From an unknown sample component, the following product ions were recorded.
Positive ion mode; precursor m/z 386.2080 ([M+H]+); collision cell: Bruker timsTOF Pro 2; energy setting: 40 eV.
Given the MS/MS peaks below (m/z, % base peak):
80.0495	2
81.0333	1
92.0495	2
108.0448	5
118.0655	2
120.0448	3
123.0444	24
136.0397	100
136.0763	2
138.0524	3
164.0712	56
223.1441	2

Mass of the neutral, [M+H]+ basis: 386.2080 - 1.0073 = 385.2007 Da
10 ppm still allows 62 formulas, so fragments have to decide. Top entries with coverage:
C14H27N9O2S -0.3 ppm, 98%
C21H27N3O4 +1.5 ppm, 97%
C18H28FN3O5 -1.5 ppm, 98%
Tie-break: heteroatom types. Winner C21H27N3O4 (+1.5 ppm, RDBE 10); runner-up C14H27N9O2S needs more element kinds.
Product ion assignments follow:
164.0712 C9H10NO2+, loss of C12H18N2O2
136.0397 C7H6NO2+, loss of C14H22N2O2
123.0444 C7H7O2+, loss of C14H21N3O2
120.0448 C7H6NO+, loss of C14H22N2O3
108.0448 C6H6NO+, loss of C15H22N2O3
Parts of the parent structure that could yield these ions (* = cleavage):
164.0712 *C(=O)c1ccc(C)nc1OCC
136.0397 *NC(=O)c1cc(C)oc1C
123.0444 *C(=O)c1cc(C)oc1C
108.0448 *Oc1nc(C)ccc1*
Match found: C21H27N3O4 / CCOc1nc(C)ccc1C(=O)N1CCC(NC(=O)c2cc(C)oc2C)CC1
